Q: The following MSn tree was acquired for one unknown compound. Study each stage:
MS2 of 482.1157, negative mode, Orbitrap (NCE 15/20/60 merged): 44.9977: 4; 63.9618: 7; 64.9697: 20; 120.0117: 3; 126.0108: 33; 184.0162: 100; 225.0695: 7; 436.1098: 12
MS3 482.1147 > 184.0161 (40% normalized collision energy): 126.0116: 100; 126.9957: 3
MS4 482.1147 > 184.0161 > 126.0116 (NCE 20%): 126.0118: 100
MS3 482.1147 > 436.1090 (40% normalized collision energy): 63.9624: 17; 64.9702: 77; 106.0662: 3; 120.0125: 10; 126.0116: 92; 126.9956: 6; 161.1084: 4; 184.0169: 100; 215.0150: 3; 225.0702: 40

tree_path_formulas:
C21H25ClN3O6S- -(CH2O2)-> C20H23ClN3O4S-
Question: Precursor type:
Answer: [M+HCOO]-
Question: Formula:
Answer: C20H24ClN3O4S
Question: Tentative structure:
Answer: O=C(COc1ccc(Cl)cc1)NCCS(=O)(=O)N1CCN(c2ccccc2)CC1
